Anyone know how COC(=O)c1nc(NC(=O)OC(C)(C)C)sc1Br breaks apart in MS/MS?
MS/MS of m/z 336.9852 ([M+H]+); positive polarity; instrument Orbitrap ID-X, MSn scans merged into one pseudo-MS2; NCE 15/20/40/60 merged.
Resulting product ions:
STRONG (> 30 %): 280.9225 [C6H6BrN2O4S+] 204.9066 [C4H2BrN2OS+] 266.9068 [C5H4BrN2O4S+] 69.9745 124.9803 [C4HN2OS+] 96.9853 248.8963 [C5H2BrN2O3S+] | MEDIUM (5–30 %): 142.9908
